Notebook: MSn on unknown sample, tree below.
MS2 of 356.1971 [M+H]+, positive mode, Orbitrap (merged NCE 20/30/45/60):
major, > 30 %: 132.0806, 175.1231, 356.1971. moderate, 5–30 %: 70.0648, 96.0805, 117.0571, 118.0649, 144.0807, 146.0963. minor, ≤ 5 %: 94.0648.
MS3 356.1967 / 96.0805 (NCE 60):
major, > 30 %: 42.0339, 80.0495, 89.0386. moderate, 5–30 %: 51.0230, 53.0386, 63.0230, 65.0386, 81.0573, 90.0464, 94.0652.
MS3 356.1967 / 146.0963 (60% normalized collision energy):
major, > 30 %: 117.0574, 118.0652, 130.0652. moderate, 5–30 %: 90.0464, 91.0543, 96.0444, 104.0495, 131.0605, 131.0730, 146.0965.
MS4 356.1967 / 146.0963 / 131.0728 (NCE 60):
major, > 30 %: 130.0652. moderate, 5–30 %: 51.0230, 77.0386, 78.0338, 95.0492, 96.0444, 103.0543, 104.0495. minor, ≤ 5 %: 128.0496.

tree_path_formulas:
C20H26N3O3+, minus C14H16N2O3 gives C6H10N+
C20H26N3O3+, minus C10H14N2O3 gives C10H12N+, minus CH3 gives C9H9N+
{"formula": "C20H25N3O3", "smiles": "COc1ccc(NC(=O)CN2CCC(c3ccccn3)CC2)cc1OC"}
